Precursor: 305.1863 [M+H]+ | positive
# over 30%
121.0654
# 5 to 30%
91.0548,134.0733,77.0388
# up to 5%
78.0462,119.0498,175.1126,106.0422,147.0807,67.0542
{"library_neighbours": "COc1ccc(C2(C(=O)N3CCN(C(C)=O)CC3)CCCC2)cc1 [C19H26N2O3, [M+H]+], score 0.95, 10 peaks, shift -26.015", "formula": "C17H24N2O3", "fragments": "134.0733 C9H10O+, 121.0654 C8H9O+, 91.0548 C7H7+", "diagnostic_ions": "77.0388 = phenyl", "smiles": "COc1ccc(C2(C(=O)NCCNC(C)=O)CCCC2)cc1", "instrument": "Bruker timsTOF Pro 2", "collision_energy": "60 eV", "ccs": "175.2"}
